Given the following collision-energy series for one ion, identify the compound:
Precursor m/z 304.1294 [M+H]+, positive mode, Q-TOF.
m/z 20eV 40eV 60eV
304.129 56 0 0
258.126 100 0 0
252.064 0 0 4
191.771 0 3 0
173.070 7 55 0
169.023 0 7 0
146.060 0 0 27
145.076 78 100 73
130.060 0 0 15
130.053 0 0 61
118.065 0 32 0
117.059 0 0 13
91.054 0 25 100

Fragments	258.126 C14H16N3O2+, 173.070 C10H9N2O+, 145.076 C9H9N2+, 130.053 C8H6N2+
Formula	C15H17N3O4
Smiles	Cn1nc(CC(=O)NC2CCOC2C(=O)O)c2ccccc21
